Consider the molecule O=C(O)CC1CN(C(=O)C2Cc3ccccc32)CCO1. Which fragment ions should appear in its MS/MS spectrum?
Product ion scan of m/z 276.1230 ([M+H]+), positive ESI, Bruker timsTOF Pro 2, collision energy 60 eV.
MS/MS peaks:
<mz>144.0818 131.0732 130.0658 129.0706 128.0626 127.0549 117.0704 117.0582 115.0546 105.0702 103.0546 91.0545 90.0468 85.0289 79.0544 77.0392</mz>
<i>274 165 756 211 487 200 273 544 486 748 999 711 171 278 262 810</i>
<assignment>"C10H10N+" "C9H9N+" "C9H8N+" "" "" "" "" "C8H7N+" "C9H7+" "C8H9+" "C8H7+" "C7H7+" "C7H6+" "C4H5O2+" "C6H7+" "C6H5+"</assignment>
